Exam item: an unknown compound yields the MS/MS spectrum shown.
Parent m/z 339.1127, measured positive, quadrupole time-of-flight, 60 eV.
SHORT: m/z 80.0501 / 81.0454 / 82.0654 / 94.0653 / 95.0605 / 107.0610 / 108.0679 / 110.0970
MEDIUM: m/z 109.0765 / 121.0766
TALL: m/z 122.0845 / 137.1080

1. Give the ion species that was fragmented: [M+H]+
2. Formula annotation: C14H18N4O4S
3. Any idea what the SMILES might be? CCc1nn(C)c(CC)c1S(=O)(=O)Nc1ccc([N+](=O)[O-])cc1
4. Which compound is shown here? 3,5-diethyl-1-methyl-N-(4-nitrophenyl)-1H-pyrazole-4-sulfonamide
